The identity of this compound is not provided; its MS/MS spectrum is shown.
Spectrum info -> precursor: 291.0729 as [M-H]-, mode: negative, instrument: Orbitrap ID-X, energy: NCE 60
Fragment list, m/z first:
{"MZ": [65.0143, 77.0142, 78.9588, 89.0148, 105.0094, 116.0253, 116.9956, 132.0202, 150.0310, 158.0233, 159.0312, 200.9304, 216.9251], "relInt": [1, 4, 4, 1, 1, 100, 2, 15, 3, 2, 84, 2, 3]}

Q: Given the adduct [M-H]-, what is the neutral mass? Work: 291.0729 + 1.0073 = 292.0802 Da.
There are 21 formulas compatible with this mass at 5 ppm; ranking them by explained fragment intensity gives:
C12H12N4O5 -2.0 ppm, 95%
C13H13FN4OS +2.6 ppm, 94%
C10H14F2N4O2S -1.3 ppm, 57%
C8H8F4N8 -2.2 ppm, 48%
Rather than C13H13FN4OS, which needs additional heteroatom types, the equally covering C12H12N4O5 is selected (-2.0 ppm, RDBE 9).
Interpreting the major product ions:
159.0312 C7H3N4O-, loss of an anhydropentose (C5H8O4)
132.0202 C6H2N3O-, loss of C6H9NO4
116.0253 C6H2N3-, loss of C6H9NO5
We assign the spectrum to Jaspamycin, formula C12H12N4O5, SMILES N#Cc1cn(C2OC(CO)C(O)C2O)c2nc[nH]c(=O)c12.
